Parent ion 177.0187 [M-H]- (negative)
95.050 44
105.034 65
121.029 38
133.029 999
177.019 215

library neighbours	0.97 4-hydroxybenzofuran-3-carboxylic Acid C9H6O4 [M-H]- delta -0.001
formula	C9H6O4
smiles	O=C(O)c1cc(O)c2ccoc2c1
instrument	Orbitrap ID-X
collision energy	merged NCE 20/30/60
